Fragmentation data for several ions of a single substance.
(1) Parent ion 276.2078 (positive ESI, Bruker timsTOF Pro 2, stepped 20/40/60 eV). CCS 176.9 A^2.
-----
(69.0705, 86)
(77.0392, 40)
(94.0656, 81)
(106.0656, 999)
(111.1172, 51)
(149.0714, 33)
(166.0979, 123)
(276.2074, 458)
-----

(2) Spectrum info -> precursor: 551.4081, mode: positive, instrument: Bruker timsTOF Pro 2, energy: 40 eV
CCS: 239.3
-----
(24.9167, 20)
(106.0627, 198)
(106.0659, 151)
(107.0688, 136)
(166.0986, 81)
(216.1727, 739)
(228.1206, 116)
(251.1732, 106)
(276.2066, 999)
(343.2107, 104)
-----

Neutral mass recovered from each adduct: 275.2005 from 276.2078 as [M+H]+, 275.2004 from 551.4081 as [2M+H]+.
FORMULA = C16H25N3O
FRAGMENTS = from the [2M+H]+ precursor, 276.2066 C16H26N3O+; 216.1727 C15H22N+; 166.0986 C8H12N3O+; 106.0659 C7H8N+
SMILES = CC1CCCCC1CNc1ccc(CNC(N)=O)cc1
